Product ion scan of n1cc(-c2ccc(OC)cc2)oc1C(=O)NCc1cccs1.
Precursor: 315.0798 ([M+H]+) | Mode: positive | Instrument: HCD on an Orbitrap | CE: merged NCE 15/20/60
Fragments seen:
97.0102:100[C5H5S+] 146.0596:13[C9H8NO+] 231.0766:11[C12H11N2O3+] 53.0383:3
